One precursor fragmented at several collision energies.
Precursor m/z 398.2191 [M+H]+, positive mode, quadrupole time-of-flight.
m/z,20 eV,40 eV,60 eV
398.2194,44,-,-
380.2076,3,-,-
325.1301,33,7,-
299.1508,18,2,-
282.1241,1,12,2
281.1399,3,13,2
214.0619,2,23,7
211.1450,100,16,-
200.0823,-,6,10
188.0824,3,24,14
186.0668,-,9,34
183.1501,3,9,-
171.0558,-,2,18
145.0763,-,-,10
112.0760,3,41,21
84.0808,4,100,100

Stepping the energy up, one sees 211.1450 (C11H19N2O2+) lose its lead to 84.0808 (C5H10N+).
1. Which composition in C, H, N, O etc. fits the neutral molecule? C21H27N5O3
2. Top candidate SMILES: CC(C)CNC(=O)N1CCCC(C(=O)Nc2ccc(Oc3ncccn3)cc2)C1
3. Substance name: N1-(2-methylpropyl)-N3-[4-(pyrimidin-2-yloxy)phenyl]piperidine-1,3-dicarboxamide
